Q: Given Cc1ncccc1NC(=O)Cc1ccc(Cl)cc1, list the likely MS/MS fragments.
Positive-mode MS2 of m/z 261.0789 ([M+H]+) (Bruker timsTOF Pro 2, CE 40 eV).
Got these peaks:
109.0764;100 / 82.0654;16 / 125.0153;14 / 135.0556;12 / 108.0686;8 / 110.0604;8 / 92.0499;4 / 107.0606;3 / 261.0798;2
Ion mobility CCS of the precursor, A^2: 160.9
